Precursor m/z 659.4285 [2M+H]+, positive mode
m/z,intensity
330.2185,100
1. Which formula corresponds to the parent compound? C19H27N3O2
2. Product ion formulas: 330.2185 C19H28N3O2+
3. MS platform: Bruker timsTOF Pro 2
4. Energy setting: 20 eV
5. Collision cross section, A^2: 259.1
